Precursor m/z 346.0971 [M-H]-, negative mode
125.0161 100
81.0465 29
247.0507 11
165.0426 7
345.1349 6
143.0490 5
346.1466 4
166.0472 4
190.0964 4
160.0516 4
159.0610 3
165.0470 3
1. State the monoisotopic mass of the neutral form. 347.1037
2. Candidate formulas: C17H18ClN3O3 (+2.0 ppm), C11H25NO7S2 (-8.3 ppm), C9H23FN5O2PS2 (+8.3 ppm); 83 CHNOPSFCl formulas within 10 ppm
3. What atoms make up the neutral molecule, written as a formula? C17H18ClN3O3
4. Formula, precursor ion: C17H17ClN3O3-
5. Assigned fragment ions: 160.0516 C8H6N3O-, 125.0161 C7H6Cl-, 81.0465 C4H5N2-
6. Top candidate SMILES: Cn1ncc(C(=O)O)c1C(=O)N(Cc1ccccc1Cl)CC1CC1
7. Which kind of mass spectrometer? Bruker timsTOF Pro 2
8. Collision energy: 40 eV
9. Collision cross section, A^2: 182.2
